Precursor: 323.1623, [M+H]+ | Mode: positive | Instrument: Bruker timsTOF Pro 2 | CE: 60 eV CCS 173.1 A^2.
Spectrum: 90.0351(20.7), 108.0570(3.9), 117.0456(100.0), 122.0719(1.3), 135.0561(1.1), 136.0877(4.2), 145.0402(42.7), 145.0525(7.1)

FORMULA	C17H18N6O
NAME	5-[4-(pyridazin-3-yl)-1,4-diazepane-1-carbonyl]-1H-1,3-benzodiazole
SMILES	O=C(c1ccc2[nH]cnc2c1)N1CCCN(c2cccnn2)CC1
